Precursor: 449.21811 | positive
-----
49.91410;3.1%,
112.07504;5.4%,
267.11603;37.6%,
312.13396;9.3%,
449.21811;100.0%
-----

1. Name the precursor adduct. [M+H]+
2. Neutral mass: 448.2111
3. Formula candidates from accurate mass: C25H28N4O4 (-0.5 ppm), C25H34ClFN2S (-1.5 ppm), C16H34ClFN4O7 (+1.8 ppm), C22H29FN4O5 (-3.0 ppm), C14H31ClF2N8O4 (-3.7 ppm); 83 CHNOPSFCl formulas within 5 ppm
4. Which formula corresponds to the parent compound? C25H28N4O4
5. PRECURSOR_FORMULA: C25H29N4O4+
6. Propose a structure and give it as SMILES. COc1ccc(-n2nc(N3CCCC(C(=O)NCc4cccc(OC)c4)C3)ccc2=O)cc1
7. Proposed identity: 1-[1-(4-METHOXYPHENYL)-6-OXO-1,6-DIHYDROPYRIDAZIN-3-YL]-N-[(3-METHOXYPHENYL)METHYL]PIPERIDINE-3-CARBOXAMIDE
8. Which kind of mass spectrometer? Orbitrap ID-X
9. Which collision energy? NCE 20%
